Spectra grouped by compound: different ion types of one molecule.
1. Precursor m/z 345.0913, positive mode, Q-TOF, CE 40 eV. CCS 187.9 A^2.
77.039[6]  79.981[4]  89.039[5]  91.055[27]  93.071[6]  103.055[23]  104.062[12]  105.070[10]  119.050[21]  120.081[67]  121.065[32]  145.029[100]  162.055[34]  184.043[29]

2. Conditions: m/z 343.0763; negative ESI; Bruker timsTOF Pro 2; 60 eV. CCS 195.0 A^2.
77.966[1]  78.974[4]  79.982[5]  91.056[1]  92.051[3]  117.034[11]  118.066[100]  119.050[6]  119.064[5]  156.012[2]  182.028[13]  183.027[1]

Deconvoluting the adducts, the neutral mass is 344.0840 from 345.0913 as [M+H]+, 344.0836 from 343.0763 as [M-H]-.
1. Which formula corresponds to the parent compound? C17H16N2O4S
2. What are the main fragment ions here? from the [M+H]+ precursor, 184.043 C8H10NO2S+, 162.055 C9H8NO2+, 145.029 C9H5O2+, 120.081 C8H10N+, 91.055 C7H7+
3. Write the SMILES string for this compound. CC(NC(=O)c1cc2ccccc2o1)c1ccc(S(N)(=O)=O)cc1
4. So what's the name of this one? N-[1-(4-sulfamoylphenyl)ethyl]-1-benzofuran-2-carboxamide
